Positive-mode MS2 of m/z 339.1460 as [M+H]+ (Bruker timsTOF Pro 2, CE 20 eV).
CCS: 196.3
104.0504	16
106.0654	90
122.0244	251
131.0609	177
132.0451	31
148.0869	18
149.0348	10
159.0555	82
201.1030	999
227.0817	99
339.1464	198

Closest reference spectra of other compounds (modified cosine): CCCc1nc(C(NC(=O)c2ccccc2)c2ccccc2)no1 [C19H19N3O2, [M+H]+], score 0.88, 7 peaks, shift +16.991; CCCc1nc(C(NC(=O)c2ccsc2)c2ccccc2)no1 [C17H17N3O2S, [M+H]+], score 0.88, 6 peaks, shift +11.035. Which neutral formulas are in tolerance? C11H18N10OS (+0.4 ppm), C18H18N4O3 (+2.5 ppm), C12H23ClN4O5 (+8.9 ppm); 52 CHNOPSFCl formulas within 10 ppm. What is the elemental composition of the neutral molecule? C18H18N4O3. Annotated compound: 6-hydroxy-N-[phenyl(5-propyl-1,2,4-oxadiazol-3-yl)methyl]pyridine-3-carboxamide. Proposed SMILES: CCCc1nc(C(NC(=O)c2ccc(O)nc2)c2ccccc2)no1.
